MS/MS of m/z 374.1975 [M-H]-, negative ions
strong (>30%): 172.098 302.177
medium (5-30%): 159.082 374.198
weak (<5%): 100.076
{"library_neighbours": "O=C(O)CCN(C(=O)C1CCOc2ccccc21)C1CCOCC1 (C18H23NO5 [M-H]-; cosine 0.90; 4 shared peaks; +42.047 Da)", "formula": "C21H29NO5", "rdbe": "8", "smiles": "COc1ccc2c(c1)CCCC2CC(=O)N(CCC(=O)O)C1CCOCC1", "instrument": "Bruker timsTOF Pro 2", "collision_energy": "20/40/60 eV combined", "ccs": "195.0"}
